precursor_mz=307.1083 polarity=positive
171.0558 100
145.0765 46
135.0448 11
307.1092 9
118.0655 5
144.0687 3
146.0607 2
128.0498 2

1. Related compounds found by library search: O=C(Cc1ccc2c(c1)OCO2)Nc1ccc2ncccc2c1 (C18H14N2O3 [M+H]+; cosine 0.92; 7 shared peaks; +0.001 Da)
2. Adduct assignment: [M+H]+
3. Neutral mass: 306.1004
4. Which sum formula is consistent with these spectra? C18H14N2O3
5. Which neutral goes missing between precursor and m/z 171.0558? C8H8O2
6. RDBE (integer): 13
7. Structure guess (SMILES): c1cc(CC(=O)Nc2cnc3ccccc3c2)cc2c1OCO2
8. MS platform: Bruker timsTOF Pro 2
9. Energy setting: 40 eV
10. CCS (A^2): 175.9
